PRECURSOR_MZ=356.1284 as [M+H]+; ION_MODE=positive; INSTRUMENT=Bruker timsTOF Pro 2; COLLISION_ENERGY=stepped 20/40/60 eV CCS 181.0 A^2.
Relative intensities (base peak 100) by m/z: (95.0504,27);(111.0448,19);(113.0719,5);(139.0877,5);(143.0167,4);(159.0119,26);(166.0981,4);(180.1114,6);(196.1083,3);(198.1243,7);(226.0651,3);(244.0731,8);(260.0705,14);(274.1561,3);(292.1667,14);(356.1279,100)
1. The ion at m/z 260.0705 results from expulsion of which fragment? C6H8O
2. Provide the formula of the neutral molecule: C15H21N3O5S
3. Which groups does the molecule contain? sulfonamide; morpholine; furan
4. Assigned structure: Cc1cc(S(=O)(=O)N2CCOC(c3nnc(C(C)C)o3)C2)c(C)o1
5. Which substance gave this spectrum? 4-[(2,5-dimethylfuran-3-yl)sulfonyl]-2-[5-(propan-2-yl)-1,3,4-oxadiazol-2-yl]morpholine
